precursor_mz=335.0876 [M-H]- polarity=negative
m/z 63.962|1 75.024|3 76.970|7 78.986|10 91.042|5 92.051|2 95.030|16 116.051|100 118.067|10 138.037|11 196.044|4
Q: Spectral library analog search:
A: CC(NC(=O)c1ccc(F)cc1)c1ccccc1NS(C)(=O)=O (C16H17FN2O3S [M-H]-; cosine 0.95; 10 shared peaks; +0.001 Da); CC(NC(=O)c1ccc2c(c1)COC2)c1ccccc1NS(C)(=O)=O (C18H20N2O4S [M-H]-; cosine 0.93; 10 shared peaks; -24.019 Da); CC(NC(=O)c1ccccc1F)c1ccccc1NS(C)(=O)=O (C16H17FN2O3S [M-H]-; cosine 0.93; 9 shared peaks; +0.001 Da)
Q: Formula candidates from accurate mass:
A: C16H17FN2O3S (+1.4 ppm), C12H17FN2O8 (-6.0 ppm), C11H23F2O5PS (-6.9 ppm); 93 CHNOPSFCl formulas within 10 ppm
Q: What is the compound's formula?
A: C16H17FN2O3S
Q: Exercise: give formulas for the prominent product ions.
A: 196.044 C9H10NO2S-, 138.037 C7H5FNO-, 118.067 C8H8N-, 95.030 C6H4F-, 78.986 CH3O2S-, 76.970 CHO2S-, 75.024 C6H3-
Q: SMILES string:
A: CC(NC(=O)c1cccc(F)c1)c1ccccc1NS(C)(=O)=O
Q: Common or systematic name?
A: 3-fluoro-N-[1-(2-methanesulfonamidophenyl)ethyl]benzamide
Q: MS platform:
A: Bruker timsTOF Pro 2
Q: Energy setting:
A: 60 eV
Q: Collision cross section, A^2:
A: 174.8
